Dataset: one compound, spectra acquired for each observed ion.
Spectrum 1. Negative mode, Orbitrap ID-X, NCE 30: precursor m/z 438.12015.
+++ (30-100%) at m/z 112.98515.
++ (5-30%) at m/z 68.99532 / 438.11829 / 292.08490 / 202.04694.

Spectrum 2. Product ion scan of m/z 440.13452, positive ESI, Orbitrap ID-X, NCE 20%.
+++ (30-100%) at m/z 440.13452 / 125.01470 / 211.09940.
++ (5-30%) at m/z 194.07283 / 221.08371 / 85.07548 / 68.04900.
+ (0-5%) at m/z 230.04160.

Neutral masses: 439.1274 from 438.12015 as [M-H]-; 439.1272 from 440.13452 as [M+H]+.
Q: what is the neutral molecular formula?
C21H21ClF3N3O2
Write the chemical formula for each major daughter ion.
from the [M+H]+ precursor, 221.08371 C12H14ClN2+, 211.09940 C11H16ClN2+, 194.07283 C11H13ClN+, 85.07548 C4H9N2+, 68.04900 C4H6N+
What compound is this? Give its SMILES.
O=C(CNC(=O)c1cccc(C(F)(F)F)c1)NC1CCN(Cc2ccc(Cl)cc2)C1
What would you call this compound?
CCR2 antagonist 4
